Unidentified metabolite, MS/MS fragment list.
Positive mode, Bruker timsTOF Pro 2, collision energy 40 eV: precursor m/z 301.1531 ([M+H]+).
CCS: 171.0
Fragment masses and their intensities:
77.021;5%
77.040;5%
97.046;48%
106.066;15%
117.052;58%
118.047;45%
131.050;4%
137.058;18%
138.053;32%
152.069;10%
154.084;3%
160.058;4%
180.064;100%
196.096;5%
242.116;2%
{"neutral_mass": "300.1449", "precursor_ion": "C15H20F3N2O+", "fragments": "180.064 C7H9F3NO+; 138.053 C5H7F3N+; 137.058 C6H8F3+; 118.047 C5H6F2N+; 117.052 C6H7F2+", "formula": "C15H19F3N2O", "smiles": "N1(C(=O)CC(N)c2ccccc2)CCC(C(F)(F)F)CC1", "name": "3-amino-3-phenyl-1-[4-(trifluoromethyl)piperidin-1-yl]propan-1-one"}
